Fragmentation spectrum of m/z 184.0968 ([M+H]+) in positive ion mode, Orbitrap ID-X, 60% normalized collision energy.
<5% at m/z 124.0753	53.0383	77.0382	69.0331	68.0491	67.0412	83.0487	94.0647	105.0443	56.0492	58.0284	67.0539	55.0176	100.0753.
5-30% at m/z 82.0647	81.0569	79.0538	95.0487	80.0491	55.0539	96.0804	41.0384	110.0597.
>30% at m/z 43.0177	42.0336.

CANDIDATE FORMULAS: C9H13NO3 (-0.1 ppm), C7H15F2NS (+1.1 ppm), C4H14ClN5O (+4.6 ppm)
FORMULA: C9H13NO3
FRAGMENTS: 95.0487 C6H7O+; 82.0647 C5H8N+; 81.0569 C5H7N+; 80.0491 C5H6N+; 43.0177 C2H3O+
GROUPS: carboxylic acid
SMILES: c1(C)noc(C)c1C(C)CC(=O)O
